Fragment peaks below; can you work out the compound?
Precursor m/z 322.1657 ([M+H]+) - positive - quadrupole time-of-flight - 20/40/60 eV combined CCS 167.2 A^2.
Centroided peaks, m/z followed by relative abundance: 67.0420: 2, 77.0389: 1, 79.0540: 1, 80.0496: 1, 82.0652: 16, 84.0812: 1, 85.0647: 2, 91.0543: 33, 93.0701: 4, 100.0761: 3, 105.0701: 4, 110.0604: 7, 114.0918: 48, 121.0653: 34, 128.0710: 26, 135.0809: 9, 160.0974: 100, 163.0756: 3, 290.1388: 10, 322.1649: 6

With [M+H]+ as the ion type, we get M = 322.1657 - 1.0073 = 321.1584.
Even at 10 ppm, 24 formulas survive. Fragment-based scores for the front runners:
C10H23N7O3S +0.4 ppm, 95%
C17H23NO5 +2.5 ppm, 99%
C11H24N5O4P +5.7 ppm, 98%
C10H20FN7O4 +7.3 ppm, 99%
Coverage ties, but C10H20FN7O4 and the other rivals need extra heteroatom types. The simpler C17H23NO5 is right (+2.5 ppm; RDBE 7).
Assigned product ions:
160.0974 C7H14NO3+, loss of C10H10O2
128.0710 C6H10NO2+, loss of C11H14O3
121.0653 C8H9O+, loss of C9H15NO4
114.0918 C6H12NO+, loss of C11H12O4
91.0543 C7H7+, loss of C10H17NO5; benzyl/tropylium
Annotation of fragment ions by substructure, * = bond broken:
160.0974 *N1CCCC1(COC)C(=O)O
128.0710 *CC1(C(=O)O)CCCN1*
121.0653 *Cc1ccccc1OC
114.0918 *N1CCCC1(*)COC
The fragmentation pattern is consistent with COCC1(C(=O)O)CCCN1C(=O)CCc1ccccc1OC, formula C17H23NO5.
